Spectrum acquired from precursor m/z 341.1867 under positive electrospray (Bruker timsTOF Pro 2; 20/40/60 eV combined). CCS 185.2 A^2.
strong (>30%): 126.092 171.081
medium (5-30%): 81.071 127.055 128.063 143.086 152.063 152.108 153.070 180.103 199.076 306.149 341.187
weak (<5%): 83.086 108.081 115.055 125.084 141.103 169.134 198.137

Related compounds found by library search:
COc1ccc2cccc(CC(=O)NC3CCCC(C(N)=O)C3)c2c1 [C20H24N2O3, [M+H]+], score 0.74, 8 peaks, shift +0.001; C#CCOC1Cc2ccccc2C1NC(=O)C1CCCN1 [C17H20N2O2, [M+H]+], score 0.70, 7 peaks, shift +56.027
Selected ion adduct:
[M+H]+
Neutral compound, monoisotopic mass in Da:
340.1787
Composition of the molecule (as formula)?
C20H24N2O3
Which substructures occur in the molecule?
amide, benzene ring
Can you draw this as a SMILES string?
CC(Oc1cccc2ccccc12)C(=O)NC1CCCC(C(N)=O)C1
